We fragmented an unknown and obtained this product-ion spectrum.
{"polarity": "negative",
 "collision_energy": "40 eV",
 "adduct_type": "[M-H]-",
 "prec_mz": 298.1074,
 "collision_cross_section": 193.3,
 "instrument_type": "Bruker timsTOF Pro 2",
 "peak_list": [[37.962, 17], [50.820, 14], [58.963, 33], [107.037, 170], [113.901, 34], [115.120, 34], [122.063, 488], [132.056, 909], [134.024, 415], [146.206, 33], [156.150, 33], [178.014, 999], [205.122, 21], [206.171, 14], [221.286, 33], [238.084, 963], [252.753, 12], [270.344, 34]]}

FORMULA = C17H17NO4
GROUPS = carboxylic acid, amide, methoxy, benzene ring
SMILES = COc1cc(NC(=O)CCc2ccccc2)ccc1C(=O)O
